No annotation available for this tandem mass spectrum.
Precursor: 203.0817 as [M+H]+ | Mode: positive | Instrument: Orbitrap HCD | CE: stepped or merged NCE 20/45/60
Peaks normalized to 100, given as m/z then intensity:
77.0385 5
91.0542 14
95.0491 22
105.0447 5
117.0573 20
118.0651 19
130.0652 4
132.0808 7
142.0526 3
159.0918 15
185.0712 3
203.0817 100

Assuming [M+H]+, what neutral mass results? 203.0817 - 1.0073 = 202.0744 Da.
Considering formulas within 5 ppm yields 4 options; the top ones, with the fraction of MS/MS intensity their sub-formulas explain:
C11H10N2O2 +1.0 ppm, 100%
C8H14ClF3 +4.0 ppm, 0%
C8H11FN2O3 -4.7 ppm, 35%
m/z 159.0918 fits C11H10N2O2 (as C10H11N2+) and rules out C8H11FN2O3.
Going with C11H10N2O2 here - most fragments fit it, +1.0 ppm off, RDBE 8.
My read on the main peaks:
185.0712 C11H9N2O+, loss of water (H2O)
159.0918 C10H11N2+, loss of carbon dioxide (CO2)
142.0526 C9H6N2+, loss of C2H5O2
77.0385 C6H5+, loss of C5H6N2O2; phenyl
Portions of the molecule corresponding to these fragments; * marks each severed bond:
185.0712 *C(=O)c1cnn(-c2ccccc2)c1C
159.0918 *c1cnn(-c2ccccc2)c1C
142.0526 *c1cnn(-c2ccccc2)c1*
77.0385 *c1ccccc1
Hence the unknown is Cc1c(C(=O)O)cnn1-c1ccccc1, corresponding to C11H10N2O2.
